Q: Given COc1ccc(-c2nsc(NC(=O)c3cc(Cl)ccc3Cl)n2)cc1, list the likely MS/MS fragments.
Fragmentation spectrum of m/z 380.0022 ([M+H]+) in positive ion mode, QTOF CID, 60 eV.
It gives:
strong (>30%): 144.961 [C6H3Cl2+] 172.959
medium (5-30%): 108.985 [C6H2Cl+]
weak (<5%): 74.016 [C6H2+] 134.061
